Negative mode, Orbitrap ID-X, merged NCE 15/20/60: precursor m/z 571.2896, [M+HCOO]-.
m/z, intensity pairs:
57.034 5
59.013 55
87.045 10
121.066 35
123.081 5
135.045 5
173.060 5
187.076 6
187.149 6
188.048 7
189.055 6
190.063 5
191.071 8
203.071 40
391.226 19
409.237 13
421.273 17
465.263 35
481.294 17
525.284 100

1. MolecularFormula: C31H42O7
2. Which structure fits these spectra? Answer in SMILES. CC(=O)OC1CC2(C)C(CCC3C4(C)C=CC(=O)C(C)C4C(O)C(=O)C32C)C1=C(CCC=C(C)C)C(=O)O
3. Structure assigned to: Helvolinic acid
